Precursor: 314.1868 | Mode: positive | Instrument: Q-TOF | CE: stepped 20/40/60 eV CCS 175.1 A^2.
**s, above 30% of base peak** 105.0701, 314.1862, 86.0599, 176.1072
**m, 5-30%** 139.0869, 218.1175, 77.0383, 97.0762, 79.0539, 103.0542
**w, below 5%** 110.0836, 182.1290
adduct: [M+H]+
neutral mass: 313.1790
diagnostic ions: 77.0383 = phenyl
formula: C18H23N3O2
smiles: Cc1ccccc1CC(=O)N1CCOCC1c1c(C)n[nH]c1C
